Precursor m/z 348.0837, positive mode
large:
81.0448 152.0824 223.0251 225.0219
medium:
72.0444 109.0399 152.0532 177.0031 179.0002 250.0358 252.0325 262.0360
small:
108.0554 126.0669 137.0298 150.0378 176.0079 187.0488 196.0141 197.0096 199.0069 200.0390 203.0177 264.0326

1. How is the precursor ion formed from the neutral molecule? [M+H]+
2. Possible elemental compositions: C16H9N7O3 (-0.8 ppm), C13H13ClF3N5O (+1.0 ppm), C24H13NS (-1.3 ppm), C11H9F4N7O2 (+3.0 ppm), C12H15ClFN5O4 (-9.3 ppm); 97 CHNOPSFCl formulas within 10 ppm
3. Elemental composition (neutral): C13H13ClF3N5O
4. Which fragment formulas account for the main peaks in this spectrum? 262.0360 C10H8ClF3N3+, 250.0358 C9H8ClF3N3+, 223.0251 C8H7ClF3N2+, 152.0824 C7H10N3O+, 109.0399 C5H5N2O+, 108.0554 C5H6N3+, 81.0448 C4H5N2+, 72.0444 C3H6NO+
5. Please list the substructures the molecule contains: amide; pyridine; pyrazole; trifluoromethyl; aryl chloride
6. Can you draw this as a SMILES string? FC(F)(F)c1cnc(NCCNC(=O)Cn2cccn2)c(Cl)c1
7. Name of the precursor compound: N-(2-{[3-chloro-5-(trifluoromethyl)pyridin-2-yl]amino}ethyl)-2-(1H-pyrazol-1-yl)acetamide
8. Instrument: Bruker timsTOF Pro 2
9. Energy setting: 40 eV
10. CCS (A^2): 174.5
